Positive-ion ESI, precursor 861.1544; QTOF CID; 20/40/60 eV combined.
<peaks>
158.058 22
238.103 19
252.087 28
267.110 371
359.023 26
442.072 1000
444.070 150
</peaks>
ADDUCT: [2M+Na]+
FORMULA: C18H18ClN5O3S
PRECURSOR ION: C36H36Cl2N10NaO6S2+
GROUPS: methoxy, aniline nitrogen, sulfonamide, benzene ring, aryl chloride
NAME: 3-chloro-N-[(1-cyclopropyl-1H-1,2,3,4-tetrazol-5-yl)methyl]-N-(2-methoxyphenyl)benzene-1-sulfonamide
SMILES: COc1ccccc1N(Cc1nnnn1C1CC1)S(=O)(=O)c1cccc(Cl)c1
